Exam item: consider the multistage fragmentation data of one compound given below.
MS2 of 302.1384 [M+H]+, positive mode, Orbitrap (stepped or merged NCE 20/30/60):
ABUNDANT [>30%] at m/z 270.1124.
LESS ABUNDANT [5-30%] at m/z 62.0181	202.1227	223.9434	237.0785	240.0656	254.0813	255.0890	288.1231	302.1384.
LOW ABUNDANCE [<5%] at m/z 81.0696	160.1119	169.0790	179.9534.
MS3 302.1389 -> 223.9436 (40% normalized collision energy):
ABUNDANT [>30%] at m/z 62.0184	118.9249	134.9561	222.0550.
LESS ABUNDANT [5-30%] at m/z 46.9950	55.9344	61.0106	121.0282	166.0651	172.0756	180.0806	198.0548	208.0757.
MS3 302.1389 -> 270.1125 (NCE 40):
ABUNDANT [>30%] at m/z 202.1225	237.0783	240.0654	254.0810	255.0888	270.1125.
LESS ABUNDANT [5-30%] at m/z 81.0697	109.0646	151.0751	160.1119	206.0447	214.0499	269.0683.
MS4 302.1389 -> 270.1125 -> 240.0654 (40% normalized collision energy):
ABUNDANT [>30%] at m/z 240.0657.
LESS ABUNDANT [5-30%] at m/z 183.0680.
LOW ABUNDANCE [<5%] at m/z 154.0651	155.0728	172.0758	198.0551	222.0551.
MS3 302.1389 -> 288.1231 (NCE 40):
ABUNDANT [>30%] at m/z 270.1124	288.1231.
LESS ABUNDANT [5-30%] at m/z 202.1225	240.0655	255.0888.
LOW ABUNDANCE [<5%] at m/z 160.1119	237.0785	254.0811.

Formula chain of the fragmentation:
C17H20NO4+ -(CH4O)-> C16H16NO3+ -(C2H6)-> C14H10NO3+
C17H20NO4+ -(CH2)-> C16H18NO4+
Q: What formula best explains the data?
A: C17H19NO4
Q: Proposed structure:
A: COC(=O)c1c(O)cc(C(C)(C)C)n(-c2ccccc2)c1=O
